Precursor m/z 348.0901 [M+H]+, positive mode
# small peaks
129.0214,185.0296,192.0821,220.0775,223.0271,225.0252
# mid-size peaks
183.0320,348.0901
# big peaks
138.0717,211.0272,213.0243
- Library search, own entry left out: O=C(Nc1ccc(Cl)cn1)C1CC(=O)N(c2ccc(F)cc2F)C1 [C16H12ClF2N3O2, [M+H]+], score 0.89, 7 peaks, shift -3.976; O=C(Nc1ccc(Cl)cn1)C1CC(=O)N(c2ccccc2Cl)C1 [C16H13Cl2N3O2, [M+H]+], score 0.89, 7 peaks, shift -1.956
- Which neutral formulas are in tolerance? C17H15ClFN3O2 (-2.5 ppm), C9H17Cl2F2N7O (-3.3 ppm), C18H13N5OS (-3.6 ppm); 86 CHNOPSFCl formulas within 10 ppm
- What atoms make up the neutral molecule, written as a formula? C17H15ClFN3O2
- Major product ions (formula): 211.0272 C9H8ClN2O2+; 183.0320 C8H8ClN2O+; 138.0717 C8H9FN+
- Annotation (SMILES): c1(N2CC(C(=O)Nc3ccc(Cl)cn3)CC2=O)ccc(C)cc1F
- Which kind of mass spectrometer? Bruker timsTOF Pro 2
- Which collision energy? 20 eV
- Collision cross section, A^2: 180.3
